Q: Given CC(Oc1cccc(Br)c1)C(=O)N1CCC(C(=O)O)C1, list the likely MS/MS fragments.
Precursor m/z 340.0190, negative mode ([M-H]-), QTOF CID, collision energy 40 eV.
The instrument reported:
strong (>30%): 78.918 170.945
medium (5-30%): 169.961 224.008 241.982
weak (<5%): 114.056
